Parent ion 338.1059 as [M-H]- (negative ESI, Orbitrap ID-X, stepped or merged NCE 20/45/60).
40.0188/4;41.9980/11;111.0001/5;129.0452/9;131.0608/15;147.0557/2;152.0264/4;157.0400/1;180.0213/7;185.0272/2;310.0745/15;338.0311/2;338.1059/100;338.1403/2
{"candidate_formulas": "C14H23F2NO2S2 (-1.9 ppm), C19H18ClN3O (-2.0 ppm), C10H20F3NO8 (-2.7 ppm), C14H20F3NO3S (+4.7 ppm), C15H19FN3O3P (-4.8 ppm); 32 CHNOPSFCl formulas within 5 ppm", "formula": "C19H18ClN3O", "precursor_ion": "C19H17ClN3O-", "neutral_losses": "C2H4 (ethylene) to 310.0745", "groups": "amide; benzene ring; pyridine; aryl chloride", "smiles": "Clc1ccc(C2(NC(=O)Cc3c[nH]c4ncccc34)CCC2)cc1"}
